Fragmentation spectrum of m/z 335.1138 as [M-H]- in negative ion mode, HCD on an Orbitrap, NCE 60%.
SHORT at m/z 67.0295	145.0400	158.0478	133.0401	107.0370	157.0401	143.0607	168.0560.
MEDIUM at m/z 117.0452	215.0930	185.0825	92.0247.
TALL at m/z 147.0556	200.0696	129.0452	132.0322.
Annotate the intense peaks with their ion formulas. 215.0930 C11H11N4O-, 200.0696 C10H8N4O-, 185.0825 C10H9N4-. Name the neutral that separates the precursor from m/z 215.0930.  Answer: C7H4O2. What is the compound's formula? C18H16N4O3. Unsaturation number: 13. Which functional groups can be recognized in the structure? carboxylic acid, methoxy, aniline nitrogen, benzene ring, pyrimidine. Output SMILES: c1(Nc2ccc(OC)cc2)nccc(Nc2cccc(C(=O)O)c2)n1.
